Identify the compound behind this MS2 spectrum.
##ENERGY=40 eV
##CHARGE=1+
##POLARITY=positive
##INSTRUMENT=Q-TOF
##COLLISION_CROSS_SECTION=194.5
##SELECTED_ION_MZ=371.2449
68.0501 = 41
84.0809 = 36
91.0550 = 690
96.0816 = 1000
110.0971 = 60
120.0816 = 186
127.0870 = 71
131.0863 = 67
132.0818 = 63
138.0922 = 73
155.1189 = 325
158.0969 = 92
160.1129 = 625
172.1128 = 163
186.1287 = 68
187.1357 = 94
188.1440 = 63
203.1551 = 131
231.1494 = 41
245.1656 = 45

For [M+H]+ the neutral molecule weighs 371.2449 - 1.0073 = 370.2376.
36 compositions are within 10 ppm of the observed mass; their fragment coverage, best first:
C21H30N4O2 +2.0 ppm, 100%
C14H27FN10O +6.2 ppm, 100%
C18H31FN4O3 -1.1 ppm, 90%
Result: C21H30N4O2 (+2.0 ppm, RDBE 9). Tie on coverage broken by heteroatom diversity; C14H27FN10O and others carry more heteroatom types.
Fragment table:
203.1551 C13H19N2+, loss of C8H12N2O2
172.1128 C12H14N+, loss of C9H17N3O2
160.1129 C11H14N+, loss of C10H17N3O2
155.1189 C8H15N2O+, loss of C13H16N2O
120.0816 C8H10N+, loss of C13H21N3O2
96.0816 C6H10N+, loss of C15H21N3O2
91.0550 C7H7+, loss of C14H24N4O2; benzyl/tropylium
Which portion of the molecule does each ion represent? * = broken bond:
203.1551 *NC(C)C1CCN(Cc2ccccc2)C1
172.1128 *C(*)C1CCN(Cc2ccccc2)C1
160.1129 *C1CCN(Cc2ccccc2)C1
96.0816 *C(C)C1CCN(*)C1
Verdict: Cc1nn(C)c(C)c1OCC(=O)NC(C)C1CCN(Cc2ccccc2)C1 (formula C21H30N4O2).
